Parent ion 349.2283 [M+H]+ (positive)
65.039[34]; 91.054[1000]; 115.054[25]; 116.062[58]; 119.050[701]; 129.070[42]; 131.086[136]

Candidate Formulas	C23H28N2O (+2.5 ppm), C13H29FN8S (-2.8 ppm), C19H34ClFO2 (-6.1 ppm), C16H33N2O4P (+9.3 ppm); 19 CHNOPSFCl formulas within 10 ppm
Formula	C23H28N2O
Precursor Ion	C23H29N2O+
Fragments	131.086 C10H11+, 129.070 C10H9+, 119.050 C8H7O+, 116.062 C9H8+, 91.054 C7H7+
Diagnostic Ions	91.054 = benzyl/tropylium
Name	1-(4-methylbenzoyl)-N-(1,2,3,4-tetrahydronaphthalen-2-yl)piperidin-4-amine
Smiles	C1c2ccccc2CCC1NC1CCN(C(=O)c2ccc(C)cc2)CC1
Instrument	Bruker timsTOF Pro 2
Collision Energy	60 eV
Ccs	185.5
